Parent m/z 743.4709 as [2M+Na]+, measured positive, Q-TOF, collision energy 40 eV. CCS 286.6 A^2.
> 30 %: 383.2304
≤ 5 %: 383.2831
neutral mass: 360.2413
formula: C21H32N2O3
precursor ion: C42H64N4NaO6+
